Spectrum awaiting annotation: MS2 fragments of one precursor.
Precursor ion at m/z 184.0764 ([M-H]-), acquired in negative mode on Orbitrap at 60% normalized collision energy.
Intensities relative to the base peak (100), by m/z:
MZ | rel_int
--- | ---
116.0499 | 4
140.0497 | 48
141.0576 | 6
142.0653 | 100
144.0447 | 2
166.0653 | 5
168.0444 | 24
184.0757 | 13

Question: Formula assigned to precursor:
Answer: C12H10NO-
Question: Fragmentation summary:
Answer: 168.0444 C11H6NO-; 166.0653 C12H8N-; 142.0653 C10H8N-; 141.0576 C10H7N-; 140.0497 C10H6N-; 116.0499 C8H6N-
Question: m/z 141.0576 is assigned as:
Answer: C10H7N-
Question: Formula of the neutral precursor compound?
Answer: C12H11NO
Question: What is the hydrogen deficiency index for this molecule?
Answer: 8
Question: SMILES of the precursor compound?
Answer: CC(=O)C=Cc1c[nH]c2ccccc12
